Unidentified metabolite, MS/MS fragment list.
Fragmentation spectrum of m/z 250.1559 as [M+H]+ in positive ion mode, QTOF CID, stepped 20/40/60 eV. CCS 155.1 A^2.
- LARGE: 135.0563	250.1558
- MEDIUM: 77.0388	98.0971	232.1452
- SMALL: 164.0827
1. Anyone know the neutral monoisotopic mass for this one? 249.1477
2. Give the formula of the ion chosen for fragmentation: C13H20N3O2+
3. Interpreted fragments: 232.1452 C13H18N3O+, 135.0563 C7H7N2O+, 98.0971 C6H12N+, 77.0388 C6H5+
4. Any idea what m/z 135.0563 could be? C7H7N2O+
5. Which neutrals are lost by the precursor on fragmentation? H2O (water) to 232.1452
6. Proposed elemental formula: C13H19N3O2
7. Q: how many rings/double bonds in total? 6
8. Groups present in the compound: amide, alcohol, pyrazole
9. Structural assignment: O=C(c1n[nH]c2c1CCC2)N1CCCC(O)CC1
